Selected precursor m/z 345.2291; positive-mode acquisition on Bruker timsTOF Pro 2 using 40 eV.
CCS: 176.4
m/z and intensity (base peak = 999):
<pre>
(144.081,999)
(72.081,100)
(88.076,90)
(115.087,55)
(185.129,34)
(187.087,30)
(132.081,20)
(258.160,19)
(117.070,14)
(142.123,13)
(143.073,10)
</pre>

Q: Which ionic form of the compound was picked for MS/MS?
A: [M+H]+
Q: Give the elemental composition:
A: C19H28N4O2
Q: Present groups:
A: tertiary amine, urea, benzene ring, indole, morpholine
Q: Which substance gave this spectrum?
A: 3-[2-(1H-indol-3-yl)ethyl]-1-[2-methyl-2-(morpholin-4-yl)propyl]urea
Q: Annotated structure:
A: CC(C)(CNC(=O)NCCc1c[nH]c2ccccc12)N1CCOCC1
